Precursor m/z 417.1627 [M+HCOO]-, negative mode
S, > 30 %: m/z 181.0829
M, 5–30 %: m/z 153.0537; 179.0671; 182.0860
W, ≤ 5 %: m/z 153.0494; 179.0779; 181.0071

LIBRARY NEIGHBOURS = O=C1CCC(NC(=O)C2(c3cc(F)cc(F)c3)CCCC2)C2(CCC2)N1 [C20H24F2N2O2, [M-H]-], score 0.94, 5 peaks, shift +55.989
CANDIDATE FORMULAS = C21H22F2N2O2 (-1.2 ppm), C13H24ClF3N6O (-1.9 ppm), C19H30ClO3P (+6.4 ppm); 78 CHNOPSFCl formulas within 10 ppm
FORMULA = C21H22F2N2O2
FRAGMENTS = 181.0829 C11H11F2-, 179.0671 C11H9F2-, 153.0537 C9H7F2-
RDBE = 11
SMILES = CC(=O)Nc1ccc(CNC(=O)C2(c3cc(F)cc(F)c3)CCCC2)cc1
NAME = 1-(3,5-difluorophenyl)-N-[(4-acetamidophenyl)methyl]cyclopentane-1-carboxamide
INSTRUMENT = Bruker timsTOF Pro 2
COLLISION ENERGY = 40 eV
CCS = 274.4
